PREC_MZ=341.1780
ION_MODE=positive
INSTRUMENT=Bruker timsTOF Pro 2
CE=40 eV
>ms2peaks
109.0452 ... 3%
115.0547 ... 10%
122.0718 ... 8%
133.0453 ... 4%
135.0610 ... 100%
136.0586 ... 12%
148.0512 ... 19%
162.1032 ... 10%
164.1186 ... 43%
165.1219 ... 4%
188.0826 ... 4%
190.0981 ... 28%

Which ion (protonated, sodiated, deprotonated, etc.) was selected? [M+H]+. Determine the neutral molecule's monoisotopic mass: 340.1699. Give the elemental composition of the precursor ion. C19H22FN4O+. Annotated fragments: 190.0981 C10H12N3O+; 164.1186 C9H14N3+; 135.0610 C9H8F+. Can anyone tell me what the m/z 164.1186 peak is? C9H14N3+. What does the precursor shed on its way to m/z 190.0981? C9H10FN. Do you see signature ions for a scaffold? 109.0452 = fluorobenzyl. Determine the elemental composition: C19H21FN4O. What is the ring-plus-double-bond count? 11. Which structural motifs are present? aniline nitrogen; urea; benzene ring; pyridine; pyrrolidine; aryl fluoride. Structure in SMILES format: O=C(Nc1cccnc1N1CCCC1)NC1CCc2cc(F)ccc21. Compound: 3-(5-fluoro-2,3-dihydro-1H-inden-1-yl)-1-[2-(pyrrolidin-1-yl)pyridin-3-yl]urea.
